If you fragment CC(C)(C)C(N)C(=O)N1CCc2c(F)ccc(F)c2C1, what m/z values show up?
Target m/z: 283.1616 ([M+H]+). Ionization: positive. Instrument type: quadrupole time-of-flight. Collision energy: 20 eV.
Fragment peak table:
major, 30-100%:
86.0977 [C5H12N+]; 170.0784 [C9H10F2N+]
moderate, 5-30%:
283.1627 [C15H21F2N2O+]
